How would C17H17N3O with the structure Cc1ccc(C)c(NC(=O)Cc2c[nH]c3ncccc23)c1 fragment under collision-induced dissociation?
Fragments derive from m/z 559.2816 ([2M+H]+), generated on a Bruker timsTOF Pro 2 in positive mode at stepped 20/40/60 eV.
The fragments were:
mz,intensity
104.051,6
131.061,9
133.078,3
159.056,3
280.147,100
